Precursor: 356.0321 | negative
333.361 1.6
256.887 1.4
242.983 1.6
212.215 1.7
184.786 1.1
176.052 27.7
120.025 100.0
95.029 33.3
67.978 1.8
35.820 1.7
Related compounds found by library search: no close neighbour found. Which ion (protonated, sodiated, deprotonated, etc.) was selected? [M+HCOO]-. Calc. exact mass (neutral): 311.0336. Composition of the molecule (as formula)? C12H10ClF4NO2. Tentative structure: O=C(c1ccc(F)cc1Cl)N1CCC(O)(C(F)(F)F)C1. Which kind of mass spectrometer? Bruker timsTOF Pro 2. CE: 60 eV. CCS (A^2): 175.2.
